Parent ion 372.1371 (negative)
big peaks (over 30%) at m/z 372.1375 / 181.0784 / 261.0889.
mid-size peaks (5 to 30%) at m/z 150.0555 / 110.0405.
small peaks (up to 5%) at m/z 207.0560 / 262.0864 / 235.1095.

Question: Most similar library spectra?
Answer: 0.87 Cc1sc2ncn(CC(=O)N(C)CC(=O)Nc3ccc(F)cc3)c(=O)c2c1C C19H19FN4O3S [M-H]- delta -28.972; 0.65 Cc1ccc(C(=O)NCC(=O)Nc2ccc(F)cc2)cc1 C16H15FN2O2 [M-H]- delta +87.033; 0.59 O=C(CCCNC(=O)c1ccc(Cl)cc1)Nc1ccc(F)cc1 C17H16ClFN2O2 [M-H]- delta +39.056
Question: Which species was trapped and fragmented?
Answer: [M-H]-
Question: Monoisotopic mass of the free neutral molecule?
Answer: 373.1438
Question: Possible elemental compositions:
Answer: C21H24ClNO3 (-0.3 ppm), C19H20FN3O4 (+1.6 ppm), C20H21F2N3S (+5.2 ppm), C10H19F4N9S (+6.3 ppm), C16H30Cl2FNOS (+9.3 ppm); 89 CHNOPSFCl formulas within 10 ppm
Question: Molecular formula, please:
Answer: C19H20FN3O4
Question: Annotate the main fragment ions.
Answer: 261.0889 C13H13N2O4-, 181.0784 C9H10FN2O-, 150.0555 C8H8NO2-
Question: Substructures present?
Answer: amide, imide, benzene ring, aryl fluoride
Question: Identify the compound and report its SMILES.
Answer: CN(CC(=O)Nc1cccc(F)c1)C(=O)CN1C(=O)C2CC=CCC2C1=O
Question: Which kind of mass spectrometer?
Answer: Bruker timsTOF Pro 2
Question: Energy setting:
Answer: 20 eV
Question: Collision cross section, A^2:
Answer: 182.4
